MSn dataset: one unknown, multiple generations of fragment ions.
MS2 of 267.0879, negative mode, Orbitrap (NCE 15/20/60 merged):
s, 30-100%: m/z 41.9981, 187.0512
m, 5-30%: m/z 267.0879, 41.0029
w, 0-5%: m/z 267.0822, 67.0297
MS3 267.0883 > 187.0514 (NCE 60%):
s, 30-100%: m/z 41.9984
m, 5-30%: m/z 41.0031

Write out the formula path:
C14H11N4O2- -(C4H4N2)-> C10H7N2O2-
adduct: [M-H]-
formula: C14H12N4O2
smiles: O=C(NCc1cnc[nH]1)c1cc(-c2ccccc2)no1
